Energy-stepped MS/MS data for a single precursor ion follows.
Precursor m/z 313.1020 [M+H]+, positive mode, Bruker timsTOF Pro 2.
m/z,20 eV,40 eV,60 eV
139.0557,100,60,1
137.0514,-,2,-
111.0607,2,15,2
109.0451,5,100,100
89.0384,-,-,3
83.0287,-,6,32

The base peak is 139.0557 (C8H8FO+) when the collision energy is low and 109.0451 (C7H6F+) when it is high.
Question: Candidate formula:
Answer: C14H17FN2O3S
Question: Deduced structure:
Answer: COc1ccc(F)cc1CSCC(=O)NC(=O)NC1CC1
